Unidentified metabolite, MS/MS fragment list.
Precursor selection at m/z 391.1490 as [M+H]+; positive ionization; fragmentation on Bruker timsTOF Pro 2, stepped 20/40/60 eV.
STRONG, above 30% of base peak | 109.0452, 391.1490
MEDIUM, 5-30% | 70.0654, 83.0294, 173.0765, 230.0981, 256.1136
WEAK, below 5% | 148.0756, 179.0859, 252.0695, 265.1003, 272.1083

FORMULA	C20H23FN2O3S
NAME	N-[(3-fluorophenyl)methyl]-N,2-dimethyl-5-(pyrrolidine-1-sulfonyl)benzamide
SMILES	Cc1ccc(S(=O)(=O)N2CCCC2)cc1C(=O)N(C)Cc1cccc(F)c1
